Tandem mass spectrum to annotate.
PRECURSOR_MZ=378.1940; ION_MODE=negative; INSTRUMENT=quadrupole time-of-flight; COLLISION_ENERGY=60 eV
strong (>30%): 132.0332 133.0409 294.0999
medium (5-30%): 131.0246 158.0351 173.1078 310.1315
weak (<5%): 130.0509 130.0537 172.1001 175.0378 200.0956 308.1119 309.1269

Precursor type [M-H]-; M(neutral) = 378.1940 + 1.0073 = 379.2013 Da.
Of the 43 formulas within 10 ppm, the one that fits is C21H25N5O2 (+1.2 ppm, RDBE 12).
Identify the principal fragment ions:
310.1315 C16H16N5O2-, loss of C5H8
294.0999 C15H12N5O2-, loss of C6H12
173.1078 C11H13N2-, loss of C10H11N3O2
133.0409 C7H5N2O-, loss of C14H19N3O
131.0246 C7H3N2O-, loss of C14H21N3O
The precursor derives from 1-cyclopentyl-N-{[2-(dimethylamino)pyridin-4-yl]methyl}-2-oxo-2,3-dihydro-1H-1,3-benzodiazole-5-carboxamide (C21H25N5O2), SMILES CN(C)c1cc(CNC(=O)c2ccc3c(c2)[nH]c(=O)n3C2CCCC2)ccn1.
